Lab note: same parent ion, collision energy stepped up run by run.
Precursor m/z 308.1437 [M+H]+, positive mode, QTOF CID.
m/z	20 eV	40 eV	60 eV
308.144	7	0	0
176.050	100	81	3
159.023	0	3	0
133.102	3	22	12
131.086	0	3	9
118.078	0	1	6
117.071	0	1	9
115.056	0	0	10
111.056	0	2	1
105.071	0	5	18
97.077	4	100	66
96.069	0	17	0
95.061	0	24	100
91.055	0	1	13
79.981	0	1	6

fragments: 133.102 C10H13+; 105.071 C8H9+; 97.077 C5H9N2+; 96.069 C5H8N2+; 95.061 C5H7N2+; 91.055 C7H7+
formula: C15H21N3O2S
smiles: Cc1cccc(C(C)NS(=O)(=O)c2c(C)cnn2C)c1C
